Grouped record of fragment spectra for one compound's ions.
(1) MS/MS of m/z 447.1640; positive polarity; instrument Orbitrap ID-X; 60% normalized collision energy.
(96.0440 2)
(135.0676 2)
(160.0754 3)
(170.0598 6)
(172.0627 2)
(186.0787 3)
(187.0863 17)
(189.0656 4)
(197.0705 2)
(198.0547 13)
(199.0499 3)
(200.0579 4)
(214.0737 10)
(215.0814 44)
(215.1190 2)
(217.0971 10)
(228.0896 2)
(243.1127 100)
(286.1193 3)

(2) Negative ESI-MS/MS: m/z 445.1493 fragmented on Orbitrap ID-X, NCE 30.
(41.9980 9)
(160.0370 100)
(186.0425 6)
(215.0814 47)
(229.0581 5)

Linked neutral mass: 446.1567 from 447.1640 as [M+H]+; 446.1566 from 445.1493 as [M-H]-
1. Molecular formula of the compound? C22H21F3N4O3
2. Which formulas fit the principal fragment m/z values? from the [M+H]+ precursor, 243.1127 C14H15N2O2+; 215.0814 C12H11N2O2+; 214.0737 C12H10N2O2+; 198.0547 C12H8NO2+; 187.0863 C11H11N2O+
3. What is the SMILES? CCOc1ccc(-c2ccc(=O)n(CCNC(=O)Nc3ccc(C(F)(F)F)cc3)n2)cc1
